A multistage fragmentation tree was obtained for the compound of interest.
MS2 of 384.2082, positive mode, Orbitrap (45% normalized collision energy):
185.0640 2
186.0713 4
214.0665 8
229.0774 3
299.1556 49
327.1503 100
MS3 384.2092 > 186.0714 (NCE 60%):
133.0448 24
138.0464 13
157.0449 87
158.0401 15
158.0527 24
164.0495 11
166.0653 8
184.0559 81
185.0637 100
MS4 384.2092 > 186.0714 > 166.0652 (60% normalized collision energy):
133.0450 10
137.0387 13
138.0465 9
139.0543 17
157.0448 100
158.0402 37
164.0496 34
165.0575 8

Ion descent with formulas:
C22H27FN3O2+ -(C10H18N2O2)-> C12H9FN+ -(FH)-> C12H8N+
ADDUCT	[M+H]+
FORMULA	C22H26FN3O2
CLASS	Phenylpyridines
SMILES	Cc1c(F)cc(C(=O)NC2CC2)cc1-c1ccc(C(=O)NCC(C)(C)C)cn1
NAME	Losmapimod
